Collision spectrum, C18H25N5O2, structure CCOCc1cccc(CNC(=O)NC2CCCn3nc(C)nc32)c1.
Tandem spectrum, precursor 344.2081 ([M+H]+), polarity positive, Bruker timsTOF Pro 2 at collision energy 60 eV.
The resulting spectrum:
mz,intensity,formula
68.0498,19,C4H6N+
69.0454,7,C3H5N2+
77.0389,11,C6H5+
79.0547,11,C6H7+
103.0547,9,C8H7+
105.0703,20,C8H9+
120.0813,4,C8H10N+
136.0875,100,C7H10N3+
CCS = 178.6
